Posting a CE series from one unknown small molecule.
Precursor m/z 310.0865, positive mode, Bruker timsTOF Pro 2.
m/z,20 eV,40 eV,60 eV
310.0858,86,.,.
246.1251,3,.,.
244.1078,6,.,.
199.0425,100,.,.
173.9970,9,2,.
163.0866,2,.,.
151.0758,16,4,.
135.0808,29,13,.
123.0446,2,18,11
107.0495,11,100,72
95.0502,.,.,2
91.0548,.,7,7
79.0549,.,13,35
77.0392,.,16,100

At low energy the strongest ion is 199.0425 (C9H11O3S+), but at high energy 77.0392 (C6H5+) outgrows it.
Precursor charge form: [M+H]+
Product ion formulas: 199.0425 C9H11O3S+, 135.0808 C9H11O+, 107.0495 C7H7O+, 79.0549 C6H7+, 77.0392 C6H5+
Top-ranked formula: C13H15N3O4S
Structure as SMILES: c1cc(OCC)cc(C)c1S(=O)(=O)Nc1ccc(O)nn1
